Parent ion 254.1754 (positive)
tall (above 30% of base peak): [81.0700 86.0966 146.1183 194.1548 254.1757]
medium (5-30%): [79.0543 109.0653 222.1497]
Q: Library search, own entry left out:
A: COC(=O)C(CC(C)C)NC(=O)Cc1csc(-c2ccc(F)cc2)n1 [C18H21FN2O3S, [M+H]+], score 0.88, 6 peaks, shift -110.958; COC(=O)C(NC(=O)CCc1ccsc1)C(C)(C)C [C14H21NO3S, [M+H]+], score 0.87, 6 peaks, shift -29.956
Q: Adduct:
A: [M+H]+
Q: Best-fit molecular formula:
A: C14H23NO3
Q: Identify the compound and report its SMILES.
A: COC(=O)C(NC(=O)C1CC=CCC1)C(C)(C)C
Q: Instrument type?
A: Bruker timsTOF Pro 2
Q: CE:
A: 20 eV
Q: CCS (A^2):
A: 157.9
